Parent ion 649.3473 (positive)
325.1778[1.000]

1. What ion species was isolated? [2M+H]+
2. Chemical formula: C17H20N6O
3. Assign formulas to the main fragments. 325.1778 C17H21N6O+
4. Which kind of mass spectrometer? Bruker timsTOF Pro 2
5. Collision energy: 20 eV
6. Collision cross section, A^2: 251.9
